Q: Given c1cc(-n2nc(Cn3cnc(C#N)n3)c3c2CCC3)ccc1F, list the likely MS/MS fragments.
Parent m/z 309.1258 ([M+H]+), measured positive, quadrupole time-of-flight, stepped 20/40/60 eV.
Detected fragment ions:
95.029|7.5 = C6H4F+,122.040|4.4,135.048|9.0,148.056|5.1,174.071|10.0,175.078|5.2,188.085|4.7,215.098|100.0 = C13H12FN2+
